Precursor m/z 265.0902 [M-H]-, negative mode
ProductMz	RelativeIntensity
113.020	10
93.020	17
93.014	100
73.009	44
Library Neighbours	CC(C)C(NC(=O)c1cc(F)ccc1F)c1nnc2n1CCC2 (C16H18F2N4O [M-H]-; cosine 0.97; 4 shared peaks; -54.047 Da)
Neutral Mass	266.0979
Candidate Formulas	C12H12F2N4O (-1.7 ppm), C11H16F2O5 (+3.4 ppm), C11H20Cl2N2O (+8.3 ppm), C10H20ClN2O2P (+9.0 ppm); 19 CHNOPSFCl formulas within 10 ppm
Formula	C12H12F2N4O
Fragments	113.020 C6H3F2-, 93.020 C3HN4-, 93.014 C6H2F-
Groups	amide; benzene ring; aryl fluoride
Smiles	CCn1cnnc1CNC(=O)c1cc(F)ccc1F
Name	N-[(4-ethyl-4H-1,2,4-triazol-3-yl)methyl]-2,5-difluorobenzamide
Instrument	Bruker timsTOF Pro 2
Collision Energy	60 eV
Ccs	157.7
